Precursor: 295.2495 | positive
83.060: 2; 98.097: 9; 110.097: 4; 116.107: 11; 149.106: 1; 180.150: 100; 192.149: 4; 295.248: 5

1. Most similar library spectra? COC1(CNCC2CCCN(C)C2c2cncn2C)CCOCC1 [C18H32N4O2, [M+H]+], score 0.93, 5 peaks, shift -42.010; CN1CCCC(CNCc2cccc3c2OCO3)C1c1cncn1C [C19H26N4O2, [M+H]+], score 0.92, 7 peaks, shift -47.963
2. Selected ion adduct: [M+H]+
3. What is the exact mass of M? 294.2420
4. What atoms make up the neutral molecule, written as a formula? C16H30N4O
5. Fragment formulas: 192.149 C11H18N3+, 180.150 C10H18N3+, 116.107 C6H14NO+, 110.097 C7H12N+, 98.097 C6H12N+
6. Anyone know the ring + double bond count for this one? 4
7. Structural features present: methoxy, secondary amine, tertiary amine, piperidine, imidazole
8. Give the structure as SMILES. n1(C)cncc1C1C(CNC(CC)COC)CCCN1C
9. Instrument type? Bruker timsTOF Pro 2
10. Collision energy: 20 eV
11. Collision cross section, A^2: 169.6
